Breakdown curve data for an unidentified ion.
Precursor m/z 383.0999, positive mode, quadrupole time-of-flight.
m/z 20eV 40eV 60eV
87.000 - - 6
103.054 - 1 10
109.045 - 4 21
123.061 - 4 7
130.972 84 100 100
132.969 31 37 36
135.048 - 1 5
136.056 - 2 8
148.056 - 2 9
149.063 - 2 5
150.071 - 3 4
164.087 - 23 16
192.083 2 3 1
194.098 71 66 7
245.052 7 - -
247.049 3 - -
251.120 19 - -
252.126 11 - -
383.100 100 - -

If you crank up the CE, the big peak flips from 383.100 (C18H21ClFN2O2S+) to 130.972 (C5H4ClS+).
Adduct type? [M+H]+. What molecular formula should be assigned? C18H20ClFN2O2S. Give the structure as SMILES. CN(Cc1ccc(Cl)s1)C(=O)CN1CCOC(c2ccccc2F)C1.
